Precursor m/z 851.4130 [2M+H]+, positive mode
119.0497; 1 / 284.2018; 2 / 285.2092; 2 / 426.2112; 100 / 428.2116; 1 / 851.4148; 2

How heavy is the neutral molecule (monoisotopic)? 425.2025
What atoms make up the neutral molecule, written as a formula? C25H31NO3S
functional_groups: amide, sulfone, benzene ring, piperidine
Assigned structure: O=C(c1cccc(CS(=O)(=O)c2ccccc2)c1)N1CCCC2(CCCCCC2)C1
What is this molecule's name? 2-{3-[(benzenesulfonyl)methyl]benzoyl}-2-azaspiro[5.6]dodecane
Which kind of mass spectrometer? Bruker timsTOF Pro 2
Which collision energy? 20/40/60 eV combined
CCS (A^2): 289.1
